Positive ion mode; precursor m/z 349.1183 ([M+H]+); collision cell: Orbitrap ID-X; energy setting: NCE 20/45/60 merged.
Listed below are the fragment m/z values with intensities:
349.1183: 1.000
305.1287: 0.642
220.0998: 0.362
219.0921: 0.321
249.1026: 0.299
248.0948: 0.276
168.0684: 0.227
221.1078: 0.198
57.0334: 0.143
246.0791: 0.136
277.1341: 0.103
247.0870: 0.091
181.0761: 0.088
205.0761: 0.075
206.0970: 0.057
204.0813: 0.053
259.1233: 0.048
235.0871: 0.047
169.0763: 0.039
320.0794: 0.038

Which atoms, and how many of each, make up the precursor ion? C20H17N2O4+. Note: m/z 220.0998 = C15H12N2+. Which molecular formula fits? C20H16N2O4. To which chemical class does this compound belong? Alkaloids and derivatives / Camptothecins. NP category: Alkaloids > Tryptophan alkaloids > Pyrroloquinoline alkaloids. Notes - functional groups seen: lactone, alcohol, benzene ring, pyridine. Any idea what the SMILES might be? c12cc3ccccc3nc1-c1cc3c(c(=O)n1C2)COC(=O)C3(O)CC. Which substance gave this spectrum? camptothecin. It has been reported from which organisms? Camptotheca acuminata, Nothapodytes nimmoniana, among others.
